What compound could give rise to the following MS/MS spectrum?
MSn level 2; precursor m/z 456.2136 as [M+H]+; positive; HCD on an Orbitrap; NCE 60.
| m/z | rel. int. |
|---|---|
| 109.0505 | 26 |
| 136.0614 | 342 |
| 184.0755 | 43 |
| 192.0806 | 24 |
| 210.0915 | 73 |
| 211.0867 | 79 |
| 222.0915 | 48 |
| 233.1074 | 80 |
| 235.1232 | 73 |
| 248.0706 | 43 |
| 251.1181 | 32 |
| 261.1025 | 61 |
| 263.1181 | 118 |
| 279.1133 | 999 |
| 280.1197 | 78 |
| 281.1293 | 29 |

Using [M+H]+, the arithmetic 456.2136 - 1.0073 gives 455.2063 Da for M.
79 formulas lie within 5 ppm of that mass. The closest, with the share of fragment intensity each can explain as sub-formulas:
C22H29ClF3N5 -0.1 ppm, 90%
C25H25N7O2 -1.4 ppm, 100%
C24H29N3O6 +1.5 ppm, 83%
C18H30F4N5O2P -2.2 ppm, 93%
C19H30ClF4N5O -2.6 ppm, 85%
We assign C25H25N7O2, which fits the MS/MS peaks best (-1.4 ppm; RDBE = 17).
The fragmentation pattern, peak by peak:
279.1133 C17H15N2O2+, loss of C8H11N5
263.1181 C17H15N2O+, loss of C8H11N5O
261.1025 C17H13N2O+, loss of C8H13N5O
251.1181 C16H15N2O+, loss of C9H11N5O
235.1232 C16H15N2+, loss of C9H11N5O2
233.1074 C16H13N2+, loss of C9H13N5O2
210.0915 C14H12NO+, loss of C11H14N6O
184.0755 C12H10NO+, loss of C13H16N6O
136.0614 C5H6N5+, loss of C20H20N2O2
This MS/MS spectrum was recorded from N(c1ncnc(N)c1C#N)C(C)c1cc2cccc(-c3ccc(=O)n(C)c3)c2c(=O)n1C(C)C, which has the formula C25H25N7O2.
